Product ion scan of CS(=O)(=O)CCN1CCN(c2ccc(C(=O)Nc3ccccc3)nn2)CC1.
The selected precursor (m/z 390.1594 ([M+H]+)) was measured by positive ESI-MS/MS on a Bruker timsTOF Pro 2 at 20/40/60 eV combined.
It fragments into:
92.051,7 C6H6N+
120.047,9 C4H10NOS+
122.073,6 C6H8N3+
241.109,45 C13H13N4O+
267.125,16 C15H15N4O+
269.097,14
297.103,51 C12H17N4O3S+
390.161,100 C18H24N5O3S+
CCS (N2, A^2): 193.0
